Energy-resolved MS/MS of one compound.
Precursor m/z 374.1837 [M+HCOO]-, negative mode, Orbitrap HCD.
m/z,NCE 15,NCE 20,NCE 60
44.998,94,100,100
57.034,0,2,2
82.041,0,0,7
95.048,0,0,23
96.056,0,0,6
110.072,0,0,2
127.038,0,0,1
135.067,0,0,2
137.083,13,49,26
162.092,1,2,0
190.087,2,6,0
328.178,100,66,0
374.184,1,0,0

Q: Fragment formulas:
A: 328.178 C17H22N5O2-, 137.083 C6H9N4-, 95.048 C4H5N3-
Q: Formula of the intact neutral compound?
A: C17H23N5O2
Q: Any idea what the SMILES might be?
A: Cc1nc2n(n1)CCN(C(=O)NCc1ccc(C(C)(C)O)cc1)C2
